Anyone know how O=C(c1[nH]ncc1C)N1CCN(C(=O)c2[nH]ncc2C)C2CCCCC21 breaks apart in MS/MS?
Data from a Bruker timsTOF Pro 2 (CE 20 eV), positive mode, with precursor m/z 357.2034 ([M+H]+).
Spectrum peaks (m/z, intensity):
BIG PEAKS: [249.171 [C13H21N4O+], 357.204 [C18H25N6O2+], 152.082 [C7H10N3O+], 206.129 [C11H16N3O+]]
MID-SIZE PEAKS: [277.141 [C12H17N6O2+], 232.146 [C13H18N3O+], 231.161 [C13H19N4+], 259.131 [C12H15N6O+], 109.040 [C5H5N2O+]]
SMALL PEAKS: [151.098 [C7H11N4+], 126.067 [C5H8N3O+], 339.193 [C18H23N6O+]]
Collision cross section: 181.6
